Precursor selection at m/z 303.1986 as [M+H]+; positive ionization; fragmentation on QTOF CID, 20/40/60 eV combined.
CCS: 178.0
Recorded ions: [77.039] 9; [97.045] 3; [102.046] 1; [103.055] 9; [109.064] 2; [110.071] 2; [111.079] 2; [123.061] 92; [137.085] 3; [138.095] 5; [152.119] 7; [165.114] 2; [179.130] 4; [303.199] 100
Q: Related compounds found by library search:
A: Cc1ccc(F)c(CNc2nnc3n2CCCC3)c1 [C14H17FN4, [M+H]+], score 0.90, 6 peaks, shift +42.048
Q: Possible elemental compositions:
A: C14H24F2N4O (-1.6 ppm), C17H23FN4 (+2.1 ppm), C11H25F3N4O2 (-5.4 ppm), C12H26N6OS (+8.1 ppm); 10 CHNOPSFCl formulas within 10 ppm
Q: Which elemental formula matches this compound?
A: C17H23FN4
Q: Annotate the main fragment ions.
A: 123.061 C8H8F+, 103.055 C8H7+, 77.039 C6H5+
Q: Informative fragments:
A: 77.039 = phenyl
Q: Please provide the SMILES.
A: Cc1cc(CN2CCn3c(CC(C)C)nnc3C2)ccc1F
Q: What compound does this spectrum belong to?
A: 7-[(4-fluoro-3-methylphenyl)methyl]-3-(2-methylpropyl)-5H,6H,7H,8H-[1,2,4]triazolo[4,3-a]pyrazine
